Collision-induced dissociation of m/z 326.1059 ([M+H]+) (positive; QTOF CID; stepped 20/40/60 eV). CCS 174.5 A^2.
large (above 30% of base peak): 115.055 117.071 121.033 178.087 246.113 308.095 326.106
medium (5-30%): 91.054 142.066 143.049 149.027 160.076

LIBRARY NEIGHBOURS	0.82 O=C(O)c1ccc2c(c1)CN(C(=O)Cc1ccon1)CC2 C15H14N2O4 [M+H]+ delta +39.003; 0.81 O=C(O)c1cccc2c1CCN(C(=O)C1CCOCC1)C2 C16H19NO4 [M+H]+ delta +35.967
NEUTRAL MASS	325.0984
CANDIDATE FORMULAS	C15H19NO5S (+0.7 ppm), C12H20FNO6S (-2.8 ppm), C9H19ClF3N3O4 (-9.2 ppm), C12H23NO5S2 (-9.7 ppm); 58 CHNOPSFCl formulas within 10 ppm
FORMULA	C15H19NO5S
SMILES	CS(=O)(=O)CCCC(=O)N1CCc2c(cccc2C(=O)O)C1
NAME	2-(4-methanesulfonylbutanoyl)-1,2,3,4-tetrahydroisoquinoline-5-carboxylic acid
